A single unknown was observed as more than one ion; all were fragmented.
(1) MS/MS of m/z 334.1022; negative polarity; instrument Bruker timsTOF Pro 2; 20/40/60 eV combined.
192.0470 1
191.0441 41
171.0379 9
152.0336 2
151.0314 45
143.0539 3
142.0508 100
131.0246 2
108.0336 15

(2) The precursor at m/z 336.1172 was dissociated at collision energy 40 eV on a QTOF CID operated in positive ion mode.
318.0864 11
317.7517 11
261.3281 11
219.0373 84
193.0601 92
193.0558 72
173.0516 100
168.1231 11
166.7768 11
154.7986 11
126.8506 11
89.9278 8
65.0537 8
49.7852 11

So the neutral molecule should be 335.1095 from 334.1022 as [M-H]-; 335.1099 from 336.1172 as [M+H]+.
FORMULA: C13H16F3N3O4
FRAGMENTS: from the [M+H]+ precursor, 219.0373 C8H6F3N2O2+; 193.0601 C9H9N2O3+; 173.0516 C7H7F2N2O+
SMILES: C(O)C1(NC(=O)Nc2cccn(CC(F)(F)F)c2=O)CCOC1
